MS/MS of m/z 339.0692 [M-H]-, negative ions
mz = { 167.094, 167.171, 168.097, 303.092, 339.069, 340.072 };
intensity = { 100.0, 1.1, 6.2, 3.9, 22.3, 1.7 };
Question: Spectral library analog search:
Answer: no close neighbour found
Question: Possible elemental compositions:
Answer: C11H12N6O7 (-0.8 ppm), C14H17ClN4O2S (+1.2 ppm), C12H13F5N4S (-4.8 ppm); 108 CHNOPSFCl formulas within 10 ppm
Question: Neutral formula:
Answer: C14H17ClN4O2S
Question: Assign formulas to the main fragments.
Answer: 303.092 C14H15N4O2S-, 167.094 C7H11N4O-
Question: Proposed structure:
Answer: Cc1n[nH]c(C2CN(C(=O)CCc3ccc(Cl)s3)CCO2)n1
Question: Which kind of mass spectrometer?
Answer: Bruker timsTOF Pro 2
Question: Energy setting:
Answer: 20 eV
Question: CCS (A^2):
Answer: 177.6
